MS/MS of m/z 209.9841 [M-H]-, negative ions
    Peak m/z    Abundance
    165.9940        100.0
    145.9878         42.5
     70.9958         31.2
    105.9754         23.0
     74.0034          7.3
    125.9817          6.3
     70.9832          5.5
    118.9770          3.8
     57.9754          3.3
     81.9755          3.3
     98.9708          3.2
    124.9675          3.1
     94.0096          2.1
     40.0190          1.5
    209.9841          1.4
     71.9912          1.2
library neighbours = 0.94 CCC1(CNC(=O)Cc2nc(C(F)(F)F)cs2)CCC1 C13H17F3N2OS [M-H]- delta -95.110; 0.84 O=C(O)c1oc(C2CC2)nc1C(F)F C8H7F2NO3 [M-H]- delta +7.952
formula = C6H4F3NO2S
precursor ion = C6H3F3NO2S-
neutral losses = CO2 (carbon dioxide) to 165.9940
smiles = O=C(O)Cc1nc(C(F)(F)F)cs1
instrument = Orbitrap ID-X, MSn scans merged into one pseudo-MS2
collision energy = NCE 20/30/40/60 merged
